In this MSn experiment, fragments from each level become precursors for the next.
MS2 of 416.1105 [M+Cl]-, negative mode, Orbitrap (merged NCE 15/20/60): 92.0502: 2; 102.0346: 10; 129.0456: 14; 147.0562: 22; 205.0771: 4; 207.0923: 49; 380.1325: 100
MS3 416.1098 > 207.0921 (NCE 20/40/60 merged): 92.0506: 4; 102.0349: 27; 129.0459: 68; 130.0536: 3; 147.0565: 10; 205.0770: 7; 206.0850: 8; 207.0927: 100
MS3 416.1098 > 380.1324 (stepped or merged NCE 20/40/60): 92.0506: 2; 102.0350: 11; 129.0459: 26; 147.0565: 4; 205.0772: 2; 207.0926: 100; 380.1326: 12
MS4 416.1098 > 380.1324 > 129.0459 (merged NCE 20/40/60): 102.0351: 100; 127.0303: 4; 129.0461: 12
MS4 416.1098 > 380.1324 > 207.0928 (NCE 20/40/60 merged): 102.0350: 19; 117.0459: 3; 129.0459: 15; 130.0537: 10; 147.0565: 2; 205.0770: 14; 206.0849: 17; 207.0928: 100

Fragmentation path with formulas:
C20H17ClF2N5O- -(C6H6ClF2N3O)-> C14H11N2-
C20H17ClF2N5O- -(ClH)-> C20H16F2N5O- -(C12H11F2N3O)-> C8H5N2-
C20H17ClF2N5O- -(ClH)-> C20H16F2N5O- -(C6H5F2N3O)-> C14H11N2-
{"formula": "C20H17F2N5O", "smiles": "Cn1ncc(NC(=O)C(c2ccccc2)n2cnc3ccccc32)c1C(F)F"}
